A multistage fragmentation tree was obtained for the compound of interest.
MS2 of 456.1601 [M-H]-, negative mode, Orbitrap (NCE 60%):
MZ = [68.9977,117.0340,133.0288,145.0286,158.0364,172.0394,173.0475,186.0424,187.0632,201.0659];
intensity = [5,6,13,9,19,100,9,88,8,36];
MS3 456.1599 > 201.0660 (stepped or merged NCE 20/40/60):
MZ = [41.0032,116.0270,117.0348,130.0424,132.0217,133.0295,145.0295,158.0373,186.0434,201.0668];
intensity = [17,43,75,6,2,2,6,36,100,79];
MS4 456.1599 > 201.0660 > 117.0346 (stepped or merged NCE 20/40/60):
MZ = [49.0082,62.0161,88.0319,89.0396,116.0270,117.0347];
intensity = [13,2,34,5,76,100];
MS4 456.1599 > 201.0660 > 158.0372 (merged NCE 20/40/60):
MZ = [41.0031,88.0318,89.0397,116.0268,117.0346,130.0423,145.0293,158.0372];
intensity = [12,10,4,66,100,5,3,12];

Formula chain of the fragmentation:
C23H26N3O5S- -(C12H17NO3S)-> C11H9N2O2- -(CH3N2)-> C10H6O2-
Proposed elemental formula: C23H27N3O5S. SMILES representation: COc1ccc(-c2ccc(=O)n(CCNS(=O)(=O)c3cc(C)c(OC)c(C)c3C)n2)cc1.
